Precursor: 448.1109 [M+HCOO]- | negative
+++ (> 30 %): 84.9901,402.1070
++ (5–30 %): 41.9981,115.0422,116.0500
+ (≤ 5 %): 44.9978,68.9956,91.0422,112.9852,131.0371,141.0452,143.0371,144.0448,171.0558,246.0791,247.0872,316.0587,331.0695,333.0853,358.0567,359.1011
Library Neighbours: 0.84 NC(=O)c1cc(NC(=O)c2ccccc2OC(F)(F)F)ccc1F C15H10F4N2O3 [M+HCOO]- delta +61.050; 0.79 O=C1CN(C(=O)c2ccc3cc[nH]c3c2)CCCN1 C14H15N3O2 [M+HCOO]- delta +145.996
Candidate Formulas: C17H17N5O7 (-0.2 ppm), C11H26N5O5PS2 (+3.5 ppm), C20H16F3N3O3 (-4.2 ppm), C13H25Cl2FN5O2P (+5.0 ppm); 82 CHNOPSFCl formulas within 5 ppm
Formula: C20H16F3N3O3
Diagnostic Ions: 41.9981 = cyanate
Smiles: O=C1NCCN(C(=O)c2ccc3cc[nH]c3c2)C1c1ccc(OC(F)(F)F)cc1
Instrument: Orbitrap ID-X, MSn scans merged into one pseudo-MS2
Collision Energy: NCE 15/20/40/60 merged
